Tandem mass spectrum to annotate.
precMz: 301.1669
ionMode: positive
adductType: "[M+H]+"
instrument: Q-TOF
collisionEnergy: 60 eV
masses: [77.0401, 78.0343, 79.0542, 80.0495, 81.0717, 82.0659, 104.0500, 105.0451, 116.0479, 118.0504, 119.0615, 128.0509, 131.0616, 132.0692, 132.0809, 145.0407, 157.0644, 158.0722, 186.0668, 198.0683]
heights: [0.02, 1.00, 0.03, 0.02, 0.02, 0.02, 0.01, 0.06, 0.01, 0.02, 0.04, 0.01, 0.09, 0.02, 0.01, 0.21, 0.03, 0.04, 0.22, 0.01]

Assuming [M+H]+, subtracting the adduct gives 301.1669 - 1.0073 = 300.1596 Da for the neutral.
The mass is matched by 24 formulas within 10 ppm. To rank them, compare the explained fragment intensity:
C16H20N4O2 +3.3 ppm, 96%
C9H17FN10O +8.5 ppm, 83%
C11H21ClN8 +6.2 ppm, 76%
C11H18F2N8 -8.7 ppm, 70%
C9H20N10S +1.0 ppm, 69%
C16H20N4O2 accounts for the largest share of fragment intensity and is selected (+3.3 ppm, RDBE 9).
Peak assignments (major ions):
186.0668 C10H8N3O+, loss of C6H13NO
158.0722 C9H8N3+, loss of C7H13NO2
145.0407 C8H5N2O+, loss of C8H16N2O
78.0343 C5H4N+, loss of C11H17N3O2
Taken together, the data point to [(3S,4S)-4-methyl-1-[5-methyl-1-(pyridin-2-yl)-1H-pyrazole-4-carbonyl]pyrrolidin-3-yl]methanol (C16H20N4O2; Cc1c(C(=O)N2CC(C)C(CO)C2)cnn1-c1ccccn1).
